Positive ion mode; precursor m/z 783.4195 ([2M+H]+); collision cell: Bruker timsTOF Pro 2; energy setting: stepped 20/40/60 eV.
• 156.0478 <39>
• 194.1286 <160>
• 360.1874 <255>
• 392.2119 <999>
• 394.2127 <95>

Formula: C19H29N5O2S
Smiles: COC(C)c1nc(CN2CCCN(C(=O)c3ccn(C(C)C)n3)CC2)cs1
